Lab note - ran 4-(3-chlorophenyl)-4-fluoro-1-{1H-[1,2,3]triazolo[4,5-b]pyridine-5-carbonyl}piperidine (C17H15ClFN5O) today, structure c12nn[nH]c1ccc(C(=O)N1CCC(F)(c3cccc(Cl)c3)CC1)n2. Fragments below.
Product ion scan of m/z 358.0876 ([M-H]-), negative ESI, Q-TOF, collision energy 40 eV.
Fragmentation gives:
strong (>30%): 330.0818 310.0756 269.0487 243.0706 65.9996
medium (5-30%): 358.0880 338.0816 146.0355 92.0143 91.0306 89.0148
weak (<5%): 90.0232
